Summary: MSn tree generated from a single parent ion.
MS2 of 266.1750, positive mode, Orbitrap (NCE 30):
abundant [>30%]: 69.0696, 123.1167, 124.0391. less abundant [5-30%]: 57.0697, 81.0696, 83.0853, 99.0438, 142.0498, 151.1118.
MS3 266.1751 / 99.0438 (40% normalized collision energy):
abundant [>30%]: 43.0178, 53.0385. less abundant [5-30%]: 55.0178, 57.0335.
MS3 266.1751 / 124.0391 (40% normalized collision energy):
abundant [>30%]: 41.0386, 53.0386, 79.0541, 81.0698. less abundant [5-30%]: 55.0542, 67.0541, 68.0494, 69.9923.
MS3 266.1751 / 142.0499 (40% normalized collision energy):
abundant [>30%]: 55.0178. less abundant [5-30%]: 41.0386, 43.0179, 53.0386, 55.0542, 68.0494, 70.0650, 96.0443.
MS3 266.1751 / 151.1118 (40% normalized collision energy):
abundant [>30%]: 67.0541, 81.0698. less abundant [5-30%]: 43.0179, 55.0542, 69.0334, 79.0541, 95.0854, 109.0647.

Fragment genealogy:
C15H24NO3+, minus C10H17NO gives C5H7O2+
C15H24NO3+, minus C9H18O gives C6H6NO2+
C15H24NO3+, minus C9H16 gives C6H8NO3+
C15H24NO3+, minus C5H9NO2 gives C10H15O+
Which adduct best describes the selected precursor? [M+H]+. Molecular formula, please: C15H23NO3. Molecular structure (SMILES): C1(C(=O)NC2CC(C(=O)O)C2)C(C=C(C)C)C1(C)C.
